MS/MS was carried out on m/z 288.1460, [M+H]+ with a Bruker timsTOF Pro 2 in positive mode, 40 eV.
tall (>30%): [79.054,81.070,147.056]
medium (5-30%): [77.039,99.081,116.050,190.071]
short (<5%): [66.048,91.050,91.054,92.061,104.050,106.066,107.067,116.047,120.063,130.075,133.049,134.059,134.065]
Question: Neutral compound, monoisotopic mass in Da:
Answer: 287.1382
Question: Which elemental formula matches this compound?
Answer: C14H17N5O2
Question: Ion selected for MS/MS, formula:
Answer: C14H18N5O2+
Question: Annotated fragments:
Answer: 81.070 C6H9+; 79.054 C6H7+; 77.039 C6H5+
Question: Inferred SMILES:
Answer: NC(=O)c1ccc(-c2nnn(CC3CCCCO3)n2)cc1
